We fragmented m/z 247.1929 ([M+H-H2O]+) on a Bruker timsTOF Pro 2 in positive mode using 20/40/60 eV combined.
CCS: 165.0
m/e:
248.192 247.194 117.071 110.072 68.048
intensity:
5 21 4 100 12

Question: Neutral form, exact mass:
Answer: 264.1950
Question: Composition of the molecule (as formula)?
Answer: C14H24N4O
Question: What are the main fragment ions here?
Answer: 110.072 C5H8N3+; 68.048 C4H6N+
Question: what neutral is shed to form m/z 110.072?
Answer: C9H15N
Question: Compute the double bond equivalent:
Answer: 5
Question: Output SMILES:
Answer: Cn1cnnc1CCNC(=O)CCC1CCCCC1
